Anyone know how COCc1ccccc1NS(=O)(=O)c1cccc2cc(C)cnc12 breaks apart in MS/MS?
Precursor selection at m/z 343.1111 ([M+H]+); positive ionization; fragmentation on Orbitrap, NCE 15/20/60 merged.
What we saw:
104.049 3
115.054 16
142.065 27
160.076 7
192.081 3
230.097 7
231.104 39
232.100 14
245.108 40
246.115 8
247.123 96
311.085 100
343.111 11
